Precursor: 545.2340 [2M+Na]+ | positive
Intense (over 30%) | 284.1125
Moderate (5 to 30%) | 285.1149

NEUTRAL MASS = 261.1226
FORMULA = C12H15N5O2
PRECURSOR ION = C24H30N10NaO4+
INSTRUMENT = Bruker timsTOF Pro 2
COLLISION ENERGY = 40 eV
CCS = 235.4
